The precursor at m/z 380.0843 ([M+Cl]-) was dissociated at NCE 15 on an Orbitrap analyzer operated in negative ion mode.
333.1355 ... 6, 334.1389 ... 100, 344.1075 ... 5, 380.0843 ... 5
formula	C17H19N3O3S
rdbe	10
smiles	Cc1ccc(CC(=O)Nc2cccc(N3CCCS3(=O)=O)c2)cn1
